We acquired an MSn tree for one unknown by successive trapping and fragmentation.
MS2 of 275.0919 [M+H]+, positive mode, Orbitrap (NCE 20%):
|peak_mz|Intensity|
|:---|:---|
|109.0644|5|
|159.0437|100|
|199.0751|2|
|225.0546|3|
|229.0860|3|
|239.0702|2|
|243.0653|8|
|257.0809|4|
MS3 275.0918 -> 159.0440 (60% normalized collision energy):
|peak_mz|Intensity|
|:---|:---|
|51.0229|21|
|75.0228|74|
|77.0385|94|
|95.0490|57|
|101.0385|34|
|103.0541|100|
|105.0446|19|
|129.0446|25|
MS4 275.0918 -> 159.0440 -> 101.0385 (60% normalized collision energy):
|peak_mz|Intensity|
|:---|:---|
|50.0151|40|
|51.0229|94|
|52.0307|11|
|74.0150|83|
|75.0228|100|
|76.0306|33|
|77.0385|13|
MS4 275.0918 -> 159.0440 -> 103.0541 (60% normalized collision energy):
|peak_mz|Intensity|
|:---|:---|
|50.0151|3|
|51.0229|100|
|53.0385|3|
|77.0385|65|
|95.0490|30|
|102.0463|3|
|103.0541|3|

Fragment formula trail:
C15H15O5+ -(C5H8O3)-> C10H7O2+ -(C2H2O2)-> C8H5+
C15H15O5+ -(C5H8O3)-> C10H7O2+ -(C2O2)-> C8H7+
- Identify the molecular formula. C15H14O5
- Which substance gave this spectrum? Methysticin
- Give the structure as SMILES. COC1=CC(=O)OC(C=Cc2ccc3c(c2)OCO3)C1
- Associated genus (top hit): Piper
